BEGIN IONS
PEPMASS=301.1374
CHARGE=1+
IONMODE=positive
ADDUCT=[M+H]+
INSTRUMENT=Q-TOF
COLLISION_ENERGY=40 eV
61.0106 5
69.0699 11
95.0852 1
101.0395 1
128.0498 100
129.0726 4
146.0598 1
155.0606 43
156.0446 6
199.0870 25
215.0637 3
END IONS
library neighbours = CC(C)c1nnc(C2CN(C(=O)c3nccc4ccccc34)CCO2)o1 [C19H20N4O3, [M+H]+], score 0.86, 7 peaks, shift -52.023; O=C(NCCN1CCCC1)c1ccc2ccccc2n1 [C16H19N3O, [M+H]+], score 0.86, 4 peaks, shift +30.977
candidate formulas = C17H20N2OS (+1.6 ppm), C13H20N2O6 (-6.7 ppm), C11H25ClN2O3S (+8.9 ppm); 38 CHNOPSFCl formulas within 10 ppm
formula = C17H20N2OS
fragments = 199.0870 C12H11N2O+; 155.0606 C10H7N2+; 128.0498 C9H6N+
smiles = O=C(NCCSC1CCCC1)c1ccc2ccccc2n1
